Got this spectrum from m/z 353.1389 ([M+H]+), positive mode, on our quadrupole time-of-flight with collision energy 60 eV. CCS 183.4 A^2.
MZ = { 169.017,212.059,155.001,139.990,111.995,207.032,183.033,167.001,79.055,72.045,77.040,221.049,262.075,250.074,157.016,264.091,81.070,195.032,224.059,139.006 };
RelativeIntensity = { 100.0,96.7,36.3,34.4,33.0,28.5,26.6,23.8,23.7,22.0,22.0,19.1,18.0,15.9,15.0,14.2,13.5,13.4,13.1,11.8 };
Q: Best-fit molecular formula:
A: C16H21ClN4O3
Q: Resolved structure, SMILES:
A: CN(C)C(=O)c1cnc(N2CC3COCCC3(C(N)=O)C2)c(Cl)c1
